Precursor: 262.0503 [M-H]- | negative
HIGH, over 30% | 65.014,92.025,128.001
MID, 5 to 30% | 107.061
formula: C11H10ClN5O
precursor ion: C11H9ClN5O-
smiles: Cc1ccc(NC(=O)Nc2cncc(Cl)n2)cn1
instrument: Orbitrap ID-X
collision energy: NCE 60
